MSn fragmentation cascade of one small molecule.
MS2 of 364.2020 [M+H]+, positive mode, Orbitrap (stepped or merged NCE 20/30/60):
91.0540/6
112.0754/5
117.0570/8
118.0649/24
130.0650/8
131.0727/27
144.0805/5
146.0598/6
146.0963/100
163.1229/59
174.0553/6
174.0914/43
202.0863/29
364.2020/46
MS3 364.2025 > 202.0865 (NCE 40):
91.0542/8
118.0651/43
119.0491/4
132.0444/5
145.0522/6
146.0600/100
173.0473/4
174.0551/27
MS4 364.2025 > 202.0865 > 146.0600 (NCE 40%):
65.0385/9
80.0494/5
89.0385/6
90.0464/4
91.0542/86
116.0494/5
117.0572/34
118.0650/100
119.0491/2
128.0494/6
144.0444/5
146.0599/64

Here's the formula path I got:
C22H26N3O2+ -(C10H14N2)-> C12H12NO2+ -(C3H4O)-> C9H8NO+
formula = C22H25N3O2
smiles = CCOc1cccc2[nH]cc(CC(=O)NCC3(c4ccccn4)CCC3)c12
name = 2-(4-ethoxy-1H-indol-3-yl)-N-{[1-(pyridin-2-yl)cyclobutyl]methyl}acetamide
